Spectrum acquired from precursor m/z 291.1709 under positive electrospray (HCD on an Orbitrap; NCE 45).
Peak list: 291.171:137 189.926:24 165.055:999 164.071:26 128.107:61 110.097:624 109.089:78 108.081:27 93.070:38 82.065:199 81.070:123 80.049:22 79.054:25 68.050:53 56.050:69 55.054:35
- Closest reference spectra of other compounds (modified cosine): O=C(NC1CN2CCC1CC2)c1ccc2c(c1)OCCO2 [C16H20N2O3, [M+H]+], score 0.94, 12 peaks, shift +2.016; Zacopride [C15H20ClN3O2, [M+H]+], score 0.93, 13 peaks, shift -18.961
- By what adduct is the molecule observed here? [M+H]+
- Neutral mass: 290.1630
- Empirical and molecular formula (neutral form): C16H22N2O3
- Major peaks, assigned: 165.055 C9H9O3+, 110.097 C7H12N+, 109.089 C7H11N+, 93.070 C7H9+, 82.065 C5H8N+, 81.070 C6H9+, 68.050 C4H6N+, 56.050 C3H6N+
- Functional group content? amide, methoxy, tertiary amine, benzene ring, piperidine
- Which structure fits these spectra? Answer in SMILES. COc1ccc(OC)c(C(=O)NC2CN3CCC2CC3)c1
